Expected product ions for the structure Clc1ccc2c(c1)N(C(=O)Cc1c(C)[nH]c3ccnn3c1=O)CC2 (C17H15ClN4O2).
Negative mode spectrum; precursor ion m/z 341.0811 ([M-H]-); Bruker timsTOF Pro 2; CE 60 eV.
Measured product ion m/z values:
# peak_mz|Intensity
104.037|0.08
106.040|0.06
106.043|0.17
108.021|0.09
131.037|0.12
132.045|0.55
132.057|0.09
160.052|1.00
Collision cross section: 180.1
